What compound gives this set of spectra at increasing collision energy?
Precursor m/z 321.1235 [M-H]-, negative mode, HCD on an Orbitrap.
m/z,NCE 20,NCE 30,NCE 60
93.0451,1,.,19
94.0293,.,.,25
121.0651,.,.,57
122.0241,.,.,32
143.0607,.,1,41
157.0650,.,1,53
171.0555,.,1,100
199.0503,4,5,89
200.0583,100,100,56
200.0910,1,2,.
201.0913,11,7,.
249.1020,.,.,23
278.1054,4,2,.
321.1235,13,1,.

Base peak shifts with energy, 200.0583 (C11H8N2O2-) first, then 171.0555 (C10H7N2O-) at the top of the ramp.
Question: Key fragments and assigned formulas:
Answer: 249.1020 C16H13N2O-, 201.0913 C13H13O2-, 200.0583 C11H8N2O2-, 199.0503 C11H7N2O2-, 171.0555 C10H7N2O-, 157.0650 C11H9O-, 143.0607 C9H7N2-, 122.0241 C6H4NO2-
Question: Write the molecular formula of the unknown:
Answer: C19H18N2O3
Question: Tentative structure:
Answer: Cc1ccc(C)c(OCc2ccc(C(=O)Nc3ccncc3)o2)c1
Question: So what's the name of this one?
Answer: 5-[(2,5-dimethylphenoxy)methyl]-N-(4-pyridinyl)-2-furamide
